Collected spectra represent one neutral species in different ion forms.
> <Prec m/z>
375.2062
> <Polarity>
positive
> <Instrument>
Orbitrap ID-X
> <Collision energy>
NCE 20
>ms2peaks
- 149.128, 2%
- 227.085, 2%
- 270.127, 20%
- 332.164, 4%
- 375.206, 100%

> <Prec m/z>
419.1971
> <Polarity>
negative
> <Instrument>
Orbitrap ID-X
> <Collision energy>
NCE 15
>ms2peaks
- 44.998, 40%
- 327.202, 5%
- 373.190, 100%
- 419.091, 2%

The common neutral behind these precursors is 374.1989 from 375.2062 as [M+H]+; 374.1989 from 419.1971 as [M+HCOO]-.
MolecularFormula: C16H30N4O4S. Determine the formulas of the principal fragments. from the [M+HCOO]- precursor, 373.190 C16H29N4O4S-; 327.202 C15H27N4O4-. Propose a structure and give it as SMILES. NCCOCCOCCNC(=O)CCCCC1SCC2NC(=O)NC21.
